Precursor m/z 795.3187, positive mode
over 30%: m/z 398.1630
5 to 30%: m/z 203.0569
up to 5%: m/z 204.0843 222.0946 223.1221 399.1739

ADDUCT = [2M+H]+
NEUTRAL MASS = 397.1539
FORMULA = C23H19N5O2
FRAGMENTS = 398.1630 C23H20N5O2+, 203.0569 C9H7N4O2+
SMILES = Cc1c(C(=O)N2CC(c3ccccc3)c3ccccc32)cnn1-c1ccc(=O)[nH]n1
INSTRUMENT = Bruker timsTOF Pro 2
COLLISION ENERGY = stepped 20/40/60 eV
CCS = 289.7
